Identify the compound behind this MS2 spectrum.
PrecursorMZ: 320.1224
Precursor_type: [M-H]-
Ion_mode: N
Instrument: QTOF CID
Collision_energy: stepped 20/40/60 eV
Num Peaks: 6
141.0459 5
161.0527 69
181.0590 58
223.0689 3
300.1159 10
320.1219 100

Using [M-H]-, the arithmetic 320.1224 + 1.0073 gives 321.1297 Da for M.
10 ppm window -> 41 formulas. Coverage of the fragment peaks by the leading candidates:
C17H21FNO2P +0.9 ppm, 100%
C7H19F3N7O2P +2.1 ppm, 100%
C16H17F2N3O2 +2.5 ppm, 100%
C14H22F2NO3P -2.7 ppm, 100%
Coverage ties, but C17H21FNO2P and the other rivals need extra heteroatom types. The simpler C16H17F2N3O2 is right (+2.5 ppm; RDBE 9).
Subformula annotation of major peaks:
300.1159 C16H15FN3O2-, loss of hydrogen fluoride (FH)
223.0689 C11H9F2N2O-, loss of C5H7NO
181.0590 C9H7F2N2-, loss of C7H9NO2
141.0459 C9H5N2-, loss of C7H11F2NO2
Annotation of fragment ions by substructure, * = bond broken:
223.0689 *CC(=O)Nc1ccc2ccn(C(F)F)c2c1
181.0590 *Nc1ccc2ccn(C(F)F)c2c1
Answer: C16H17F2N3O2, O=C(CC1CCCC(=O)N1)Nc1ccc2ccn(C(F)F)c2c1
